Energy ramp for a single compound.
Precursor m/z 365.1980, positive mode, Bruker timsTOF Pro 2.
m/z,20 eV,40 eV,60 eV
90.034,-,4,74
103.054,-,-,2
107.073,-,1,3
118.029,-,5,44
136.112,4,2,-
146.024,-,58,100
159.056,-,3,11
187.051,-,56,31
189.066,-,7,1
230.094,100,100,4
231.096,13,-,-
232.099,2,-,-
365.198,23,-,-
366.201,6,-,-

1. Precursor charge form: [M+H]+
2. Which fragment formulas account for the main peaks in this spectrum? 230.094 C12H12N3O2+, 187.051 C10H7N2O2+, 159.056 C9H7N2O+, 118.029 C7H4NO+, 90.034 C6H4N+
3. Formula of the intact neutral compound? C21H24N4O2
4. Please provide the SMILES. CCN(CCNC(=O)c1ccc(-c2nnc(C)o2)cc1)c1ccccc1C
